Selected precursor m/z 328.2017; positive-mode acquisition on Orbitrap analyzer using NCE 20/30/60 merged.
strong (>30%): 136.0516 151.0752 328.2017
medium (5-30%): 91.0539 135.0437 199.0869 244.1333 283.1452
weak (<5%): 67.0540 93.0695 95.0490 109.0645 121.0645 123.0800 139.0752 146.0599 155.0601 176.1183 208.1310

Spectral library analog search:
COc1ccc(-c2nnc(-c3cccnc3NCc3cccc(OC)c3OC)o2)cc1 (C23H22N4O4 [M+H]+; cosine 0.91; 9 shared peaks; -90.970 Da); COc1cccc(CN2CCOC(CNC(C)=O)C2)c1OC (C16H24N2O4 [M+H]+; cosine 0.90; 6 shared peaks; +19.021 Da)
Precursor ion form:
[M+H]+
Provide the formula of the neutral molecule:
C19H25N3O2
Do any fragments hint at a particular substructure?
91.0539 = benzyl/tropylium
Structure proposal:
COc1cccc(CN2CCN(Cc3cccnc3)CC2)c1OC
